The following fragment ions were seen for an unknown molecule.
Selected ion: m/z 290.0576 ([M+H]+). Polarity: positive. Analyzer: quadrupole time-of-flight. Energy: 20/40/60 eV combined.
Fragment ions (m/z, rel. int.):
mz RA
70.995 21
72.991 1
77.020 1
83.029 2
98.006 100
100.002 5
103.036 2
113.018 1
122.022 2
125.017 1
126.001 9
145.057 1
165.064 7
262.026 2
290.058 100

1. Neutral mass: 289.0497
2. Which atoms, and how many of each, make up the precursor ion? C11H11F3N3OS+
3. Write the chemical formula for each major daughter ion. 165.064 C6H8F3N2+; 98.006 C4H4NS+
4. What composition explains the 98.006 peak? C4H4NS+
5. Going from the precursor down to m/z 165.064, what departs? C5H3NOS
6. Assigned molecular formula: C11H10F3N3OS
7. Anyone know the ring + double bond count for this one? 7
8. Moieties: thiazole, trifluoromethyl
9. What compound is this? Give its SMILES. FC(F)(F)C1(c2noc(Cc3cscn3)n2)CCC1
